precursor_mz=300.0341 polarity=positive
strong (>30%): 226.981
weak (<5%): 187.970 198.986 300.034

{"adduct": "[M+H]+", "neutral_mass": "299.0269", "formula": "C11H14BrN3O2", "smiles": "CN(C)c1ncc(Br)cc1C(=O)N1CC(O)C1", "instrument": "Orbitrap ID-X", "collision_energy": "30% (normalized)"}
